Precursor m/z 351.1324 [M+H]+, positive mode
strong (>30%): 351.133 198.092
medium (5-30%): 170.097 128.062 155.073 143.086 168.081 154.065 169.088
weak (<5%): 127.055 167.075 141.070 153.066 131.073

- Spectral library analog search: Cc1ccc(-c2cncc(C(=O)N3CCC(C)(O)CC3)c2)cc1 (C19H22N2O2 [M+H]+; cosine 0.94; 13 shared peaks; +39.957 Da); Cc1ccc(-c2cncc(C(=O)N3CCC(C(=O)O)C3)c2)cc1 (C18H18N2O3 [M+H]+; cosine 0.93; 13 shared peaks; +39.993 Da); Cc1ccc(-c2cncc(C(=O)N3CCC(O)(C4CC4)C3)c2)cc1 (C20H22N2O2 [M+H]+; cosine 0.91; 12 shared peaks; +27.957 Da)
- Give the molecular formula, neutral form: C18H17F3N2O2
- Ion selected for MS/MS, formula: C18H18F3N2O2+
- In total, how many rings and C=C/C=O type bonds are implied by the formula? 10
- What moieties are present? amide; alcohol; benzene ring; pyridine; pyrrolidine; trifluoromethyl
- Structure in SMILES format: Cc1ccc(-c2cncc(C(=O)N3CCC(O)(C(F)(F)F)C3)c2)cc1
- Instrument: Bruker timsTOF Pro 2
- Energy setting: 20/40/60 eV combined
- Collision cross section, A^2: 185.9
